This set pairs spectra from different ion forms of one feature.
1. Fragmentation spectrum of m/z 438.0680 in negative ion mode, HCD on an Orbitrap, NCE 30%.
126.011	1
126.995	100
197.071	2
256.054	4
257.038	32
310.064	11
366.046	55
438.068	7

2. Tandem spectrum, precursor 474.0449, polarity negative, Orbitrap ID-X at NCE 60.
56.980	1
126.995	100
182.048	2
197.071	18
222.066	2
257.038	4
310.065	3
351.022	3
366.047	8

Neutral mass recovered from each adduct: 439.0753 from 438.0680 as [M-H]-; 439.0755 from 474.0449 as [M+Cl]-.
Q: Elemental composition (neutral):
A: C22H18ClN3O3S
Q: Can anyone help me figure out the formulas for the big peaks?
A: from the [M+Cl]- precursor, 257.038 C15H10ClO2-, 126.995 C6H4ClO-
Q: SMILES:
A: CC(Oc1cccc(Cl)c1)C(=O)Nc1ccc2c(c1)Sc1ncccc1C(=O)N2C
